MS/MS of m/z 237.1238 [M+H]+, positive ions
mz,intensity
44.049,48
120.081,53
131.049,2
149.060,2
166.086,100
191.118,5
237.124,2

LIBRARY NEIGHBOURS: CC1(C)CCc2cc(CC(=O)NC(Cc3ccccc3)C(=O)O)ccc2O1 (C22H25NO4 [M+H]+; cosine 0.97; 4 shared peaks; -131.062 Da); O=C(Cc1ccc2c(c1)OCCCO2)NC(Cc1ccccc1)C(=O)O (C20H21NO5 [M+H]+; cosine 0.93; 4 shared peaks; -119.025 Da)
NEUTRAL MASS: 236.1161
CANDIDATE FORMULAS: C12H16N2O3 (+1.8 ppm), C10H18F2N2S (+2.7 ppm), C9H17FN2O4 (-3.0 ppm)
FORMULA: C12H16N2O3
DIAGNOSTIC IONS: 120.081 = phenylalanine immonium
CLASS: Organic acids and derivatives > Carboxylic acids and derivatives > Amino acids, peptides, and analogues
SMILES: CC(N)C(=O)NC(Cc1ccccc1)C(=O)O
NAME: Ala-phe
INSTRUMENT: Orbitrap ID-X
COLLISION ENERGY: NCE 20
